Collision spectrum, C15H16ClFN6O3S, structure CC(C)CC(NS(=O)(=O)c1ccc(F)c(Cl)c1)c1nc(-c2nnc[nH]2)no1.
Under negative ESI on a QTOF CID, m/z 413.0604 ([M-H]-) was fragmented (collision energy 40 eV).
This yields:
+, 0-5% | 128.991 [C6H3ClF-], 200.946 [C7HClFNOS-]
++, 5-30% | 192.953 [C6H3ClFO2S-]
+++, 30-100% | 93.021, 108.032 [C3H2N5-], 276.026 [C11H12ClFNO2S-]
CCS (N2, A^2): 186.5
